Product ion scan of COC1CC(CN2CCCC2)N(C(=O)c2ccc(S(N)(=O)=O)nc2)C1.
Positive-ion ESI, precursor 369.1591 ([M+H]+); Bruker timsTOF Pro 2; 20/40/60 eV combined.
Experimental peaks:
mass: 94.0298; 121.0407; 122.0253; 185.0024; 198.0340; 234.1246; 235.1126; 298.0869; 369.1614
rel. int.: 4; 14; 19; 19; 3; 9; 4; 78; 100
ion: C5H4NO+; C6H5N2O+; -; C6H5N2O3S+; -; C12H16N3O2+; -; C12H16N3O4S+; C16H25N4O4S+
Collision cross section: 194.2
